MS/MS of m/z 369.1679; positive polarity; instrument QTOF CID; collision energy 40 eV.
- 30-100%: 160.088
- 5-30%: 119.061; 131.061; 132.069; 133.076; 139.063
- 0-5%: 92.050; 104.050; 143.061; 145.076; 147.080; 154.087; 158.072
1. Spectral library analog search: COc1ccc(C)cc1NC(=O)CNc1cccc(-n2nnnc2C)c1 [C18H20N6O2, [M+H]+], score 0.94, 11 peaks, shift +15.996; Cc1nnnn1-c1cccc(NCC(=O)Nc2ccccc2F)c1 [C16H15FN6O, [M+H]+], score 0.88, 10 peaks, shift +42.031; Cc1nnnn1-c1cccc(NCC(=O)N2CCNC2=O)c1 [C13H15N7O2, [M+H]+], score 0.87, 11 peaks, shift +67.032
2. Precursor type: [M+H]+
3. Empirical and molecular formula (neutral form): C18H20N6O3
4. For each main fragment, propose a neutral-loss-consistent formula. 133.076 C8H9N2+; 132.069 C8H8N2+; 131.061 C8H7N2+
5. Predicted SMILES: COc1ccc(OC)c(NC(=O)CNc2cccc(-n3nnnc3C)c2)c1
